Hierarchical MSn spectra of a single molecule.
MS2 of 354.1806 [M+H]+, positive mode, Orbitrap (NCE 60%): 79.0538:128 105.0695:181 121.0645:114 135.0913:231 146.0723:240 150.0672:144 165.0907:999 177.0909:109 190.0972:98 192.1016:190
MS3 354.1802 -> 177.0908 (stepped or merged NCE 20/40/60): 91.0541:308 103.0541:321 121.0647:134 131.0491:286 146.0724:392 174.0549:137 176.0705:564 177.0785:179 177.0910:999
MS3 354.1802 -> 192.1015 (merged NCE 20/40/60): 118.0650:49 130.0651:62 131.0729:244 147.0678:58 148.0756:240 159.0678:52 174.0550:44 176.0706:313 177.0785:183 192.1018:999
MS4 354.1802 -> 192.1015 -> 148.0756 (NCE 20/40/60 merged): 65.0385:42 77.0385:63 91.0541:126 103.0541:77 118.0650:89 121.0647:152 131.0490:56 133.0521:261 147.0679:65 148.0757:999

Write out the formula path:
C20H24N3O3+ -(C9H11N3O)-> C11H13O2+
C20H24N3O3+ -(C9H10N2O)-> C11H14NO2+ -(C2H4O)-> C9H10NO+
Formula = C20H23N3O3
Smiles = COc1cc2c(cc1OC)CN(C(=O)c1cc3c(nn1)CCCC3)CC2
